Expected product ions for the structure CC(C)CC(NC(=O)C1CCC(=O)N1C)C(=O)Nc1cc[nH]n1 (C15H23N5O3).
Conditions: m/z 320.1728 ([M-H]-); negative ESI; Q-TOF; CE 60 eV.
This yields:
82.0417	100	C3H4N3-
108.0209	15	C4H2N3O-
137.0469	7	C5H5N4O-
195.1299	2
Collision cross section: 181.9
